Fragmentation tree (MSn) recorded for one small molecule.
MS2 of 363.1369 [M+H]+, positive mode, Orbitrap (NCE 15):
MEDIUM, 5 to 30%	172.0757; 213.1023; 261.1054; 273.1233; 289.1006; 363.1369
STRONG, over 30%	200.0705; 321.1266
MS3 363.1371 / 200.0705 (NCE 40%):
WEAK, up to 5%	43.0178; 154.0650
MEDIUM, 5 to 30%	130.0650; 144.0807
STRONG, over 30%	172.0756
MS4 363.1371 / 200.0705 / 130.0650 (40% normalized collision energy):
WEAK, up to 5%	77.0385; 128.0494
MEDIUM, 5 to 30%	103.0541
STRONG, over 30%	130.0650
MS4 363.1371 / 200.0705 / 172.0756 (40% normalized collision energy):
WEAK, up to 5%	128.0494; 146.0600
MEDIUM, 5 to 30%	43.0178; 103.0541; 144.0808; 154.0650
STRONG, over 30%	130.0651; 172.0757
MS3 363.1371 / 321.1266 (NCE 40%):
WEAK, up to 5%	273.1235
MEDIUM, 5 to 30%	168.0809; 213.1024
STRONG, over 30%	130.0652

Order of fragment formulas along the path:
C18H23N2O4S+, minus C6H13NO2S gives C12H10NO2+, minus C3H2O2 gives C9H8N+
C18H23N2O4S+, minus C6H13NO2S gives C12H10NO2+, minus CO gives C11H10NO+
C18H23N2O4S+, minus C2H2O gives C16H21N2O3S+
Top-ranked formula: C18H22N2O4S
Structural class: Amino acids, peptides, and analogues
SMILES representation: COC(=O)C(CCSC)NC(=O)Cn1cc(C(C)=O)c2ccccc21
